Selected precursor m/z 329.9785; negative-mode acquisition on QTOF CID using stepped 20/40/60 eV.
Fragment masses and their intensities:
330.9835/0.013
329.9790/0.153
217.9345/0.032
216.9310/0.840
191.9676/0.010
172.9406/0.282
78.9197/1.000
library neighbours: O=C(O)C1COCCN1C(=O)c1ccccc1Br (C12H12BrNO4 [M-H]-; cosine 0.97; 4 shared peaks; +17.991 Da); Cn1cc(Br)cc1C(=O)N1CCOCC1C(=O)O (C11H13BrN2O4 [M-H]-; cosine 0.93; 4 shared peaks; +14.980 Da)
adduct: [M-H]-
formula: C12H11BrFNO4
precursor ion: C12H10BrFNO4-
diagnostic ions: 78.9197 = bromide
smiles: O=C(O)C1COCCN1C(=O)c1cc(F)ccc1Br
